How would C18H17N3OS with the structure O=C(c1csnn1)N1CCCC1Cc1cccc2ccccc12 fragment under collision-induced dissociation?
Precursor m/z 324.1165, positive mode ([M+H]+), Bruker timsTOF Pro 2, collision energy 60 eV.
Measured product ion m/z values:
[(141.070, 100) = C11H9+;(165.070, 66) = C13H9+;(115.055, 44);(152.062, 27) = C12H8+;(153.070, 20) = C12H9+;(178.078, 17) = C14H10+;(179.085, 16) = C14H11+;(167.084, 15) = C13H11+;(84.975, 12);(180.091, 10);(191.083, 8);(112.981, 7) = C3HN2OS+;(202.078, 7);(189.070, 6);(190.077, 5);(70.066, 5) = C4H8N+]
